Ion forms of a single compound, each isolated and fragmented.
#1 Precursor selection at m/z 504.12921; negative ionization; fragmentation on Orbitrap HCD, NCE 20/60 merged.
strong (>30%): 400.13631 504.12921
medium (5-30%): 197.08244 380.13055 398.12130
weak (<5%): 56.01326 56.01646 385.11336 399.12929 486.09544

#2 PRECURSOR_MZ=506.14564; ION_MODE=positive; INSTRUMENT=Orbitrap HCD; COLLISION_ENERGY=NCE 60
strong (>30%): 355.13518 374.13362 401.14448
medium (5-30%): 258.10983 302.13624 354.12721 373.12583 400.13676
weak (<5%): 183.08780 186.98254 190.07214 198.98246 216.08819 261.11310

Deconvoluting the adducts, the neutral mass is 505.1365 from 504.12921 as [M-H]-; 505.1384 from 506.14564 as [M+H]+.
Write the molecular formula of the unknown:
C26H21F2N5O2S
Main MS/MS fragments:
from the [M-H]- precursor, 400.13631 C23H16F2N5-; 380.13055 C23H15FN5-
Translate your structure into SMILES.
Cn1cc(-c2ccc3c(c2)ncn3-c2cc(NS(=O)(=O)C3CC3)cc(-c3ccc(F)cc3F)c2)cn1
